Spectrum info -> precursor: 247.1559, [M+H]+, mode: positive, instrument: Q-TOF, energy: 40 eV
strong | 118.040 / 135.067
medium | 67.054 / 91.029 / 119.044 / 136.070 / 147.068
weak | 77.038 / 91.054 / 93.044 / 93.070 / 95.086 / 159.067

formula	C13H18N4O
smiles	N#Cc1ccc(NC(CO)CC2CCC2)nc1N
name	2-amino-6-[(1-cyclobutyl-3-hydroxypropan-2-yl)amino]pyridine-3-carbonitrile
